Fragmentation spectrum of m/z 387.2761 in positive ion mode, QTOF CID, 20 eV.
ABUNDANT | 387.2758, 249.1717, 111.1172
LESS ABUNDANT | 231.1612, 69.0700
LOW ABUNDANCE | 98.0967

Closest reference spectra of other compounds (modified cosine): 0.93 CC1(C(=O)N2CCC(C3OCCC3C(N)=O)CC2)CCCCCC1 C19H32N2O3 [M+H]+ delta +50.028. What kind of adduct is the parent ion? [M+H]+. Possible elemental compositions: C14H36ClFN8O (+0.9 ppm), C22H34N4O2 (+1.7 ppm), C12H32F2N10O2 (+2.7 ppm), C22H39FO2S (+8.7 ppm); 26 CHNOPSFCl formulas within 10 ppm. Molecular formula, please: C22H34N4O2. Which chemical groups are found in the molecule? amide, pyrimidine. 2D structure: CC(=O)N(Cc1cncnc1)C1CCCN(C(=O)C(C)(C)C2CCCC2)CC1.
